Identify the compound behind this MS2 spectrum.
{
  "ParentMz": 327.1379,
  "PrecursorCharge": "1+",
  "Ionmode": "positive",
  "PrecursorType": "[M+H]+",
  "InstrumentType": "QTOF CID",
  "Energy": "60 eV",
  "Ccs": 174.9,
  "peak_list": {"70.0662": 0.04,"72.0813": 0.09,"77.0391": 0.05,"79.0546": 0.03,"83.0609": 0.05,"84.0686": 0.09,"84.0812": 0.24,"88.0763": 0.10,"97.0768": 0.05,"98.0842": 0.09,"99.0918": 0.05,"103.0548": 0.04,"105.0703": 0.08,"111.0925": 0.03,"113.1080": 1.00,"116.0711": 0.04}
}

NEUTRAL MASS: 326.1300
PRECURSOR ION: C15H23N2O4S+
FRAGMENTS: 113.1080 C6H13N2+; 98.0842 C5H10N2+; 88.0763 C4H10NO+; 84.0812 C5H10N+; 84.0686 C4H8N2+
DIAGNOSTIC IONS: 77.0391 = phenyl
FORMULA: C15H22N2O4S
RDBE: 6
GROUPS: carboxylic acid, tertiary amine, sulfonamide, benzene ring, piperazine
SMILES: Cc1ccc(C)c(S(=O)(=O)N2CCN(C(C)C(=O)O)CC2)c1
